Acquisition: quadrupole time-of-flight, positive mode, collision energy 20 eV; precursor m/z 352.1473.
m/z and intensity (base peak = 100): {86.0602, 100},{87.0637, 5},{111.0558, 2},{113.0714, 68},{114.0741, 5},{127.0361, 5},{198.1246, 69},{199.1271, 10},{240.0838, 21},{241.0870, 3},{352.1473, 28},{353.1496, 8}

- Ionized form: [M+H]+
- Write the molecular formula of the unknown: C17H19F2N3O3
- Inferred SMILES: CC(C)c1nnc(C2COCCN2C(=O)Cc2cc(F)ccc2F)o1
